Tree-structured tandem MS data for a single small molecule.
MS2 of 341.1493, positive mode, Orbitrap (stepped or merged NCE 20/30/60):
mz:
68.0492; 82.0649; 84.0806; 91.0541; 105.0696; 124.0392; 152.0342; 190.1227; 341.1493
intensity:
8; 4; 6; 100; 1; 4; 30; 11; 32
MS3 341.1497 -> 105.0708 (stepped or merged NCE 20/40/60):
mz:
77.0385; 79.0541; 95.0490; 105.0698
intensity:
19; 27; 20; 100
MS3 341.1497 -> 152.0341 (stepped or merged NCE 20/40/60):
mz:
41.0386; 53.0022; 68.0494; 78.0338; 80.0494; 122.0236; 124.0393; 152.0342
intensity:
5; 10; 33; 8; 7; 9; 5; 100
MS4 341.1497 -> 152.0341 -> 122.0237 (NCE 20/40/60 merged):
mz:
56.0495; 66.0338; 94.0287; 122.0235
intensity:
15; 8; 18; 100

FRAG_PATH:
C19H21N2O4+ -(C11H12N2O4)-> C8H9+
C19H21N2O4+ -(C12H15NO)-> C7H6NO3+ -(CH2O)-> C6H4NO2+
So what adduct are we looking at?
[M+H]+
Which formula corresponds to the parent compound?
C19H20N2O4
What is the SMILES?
O=C(O)c1cncc(C(=O)N2CCC(COCc3ccccc3)C2)c1
